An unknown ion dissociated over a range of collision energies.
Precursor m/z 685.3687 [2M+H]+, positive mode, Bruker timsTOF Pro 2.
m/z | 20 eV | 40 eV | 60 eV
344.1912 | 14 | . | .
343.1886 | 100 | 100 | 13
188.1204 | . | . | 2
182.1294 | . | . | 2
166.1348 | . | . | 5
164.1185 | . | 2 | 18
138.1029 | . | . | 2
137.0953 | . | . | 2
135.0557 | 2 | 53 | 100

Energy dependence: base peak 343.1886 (C17H23N6O2+) at low CE -> 135.0557 (C7H7N2O+) at high CE.
What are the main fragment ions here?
343.1886 C17H23N6O2+, 164.1185 C9H14N3+, 135.0557 C7H7N2O+
Molecular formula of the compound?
C17H22N6O2
Propose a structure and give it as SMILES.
CCn1nccc1N1CCCC(NC(=O)c2ccc(NC)nc2)C1=O
Title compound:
N-[1-(1-ethyl-1H-pyrazol-5-yl)-2-oxopiperidin-3-yl]-6-(methylamino)pyridine-3-carboxamide
